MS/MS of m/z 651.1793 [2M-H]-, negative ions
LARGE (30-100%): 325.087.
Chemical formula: C14H18N2O5S. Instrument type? Bruker timsTOF Pro 2. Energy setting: 20 eV. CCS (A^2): 236.5.
